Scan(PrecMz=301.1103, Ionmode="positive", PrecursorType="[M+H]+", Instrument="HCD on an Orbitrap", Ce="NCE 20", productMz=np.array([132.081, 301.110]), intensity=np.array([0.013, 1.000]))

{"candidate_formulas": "C17H17ClN2O (+0.3 ppm), C12H22F2O2S2 (+0.3 ppm), C15H21FOS2 (+4.1 ppm); 19 CHNOPSFCl formulas within 5 ppm", "formula": "C17H17ClN2O", "precursor_ion": "C17H18ClN2O+", "rdbe": "10", "smiles": "O=C(Cc1ccc(Cl)cc1)NCc1cncc(C2CC2)c1"}
